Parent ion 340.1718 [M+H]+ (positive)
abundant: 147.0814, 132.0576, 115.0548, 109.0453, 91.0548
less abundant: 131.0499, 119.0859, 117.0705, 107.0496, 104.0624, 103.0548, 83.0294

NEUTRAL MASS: 339.1635
FORMULA: C21H22FNO2
DIAGNOSTIC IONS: 109.0453 = fluorobenzyl, 91.0548 = benzyl/tropylium
SMILES: COc1cccc2c1CCC2NC(=O)C1(Cc2ccccc2F)CC1
INSTRUMENT: Bruker timsTOF Pro 2
COLLISION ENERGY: 60 eV
CCS: 178.7
